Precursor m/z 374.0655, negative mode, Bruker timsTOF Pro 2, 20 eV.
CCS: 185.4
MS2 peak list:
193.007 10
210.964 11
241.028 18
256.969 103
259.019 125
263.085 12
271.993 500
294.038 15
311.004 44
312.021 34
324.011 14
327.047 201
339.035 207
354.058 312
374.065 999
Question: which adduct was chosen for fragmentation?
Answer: [M-H]-
Question: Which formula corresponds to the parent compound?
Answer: C14H18FN3O4S2
Question: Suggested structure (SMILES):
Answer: c1(F)cc(OC)c(OC)cc1S(=O)(=O)Nc1nnc(CC(C)C)s1
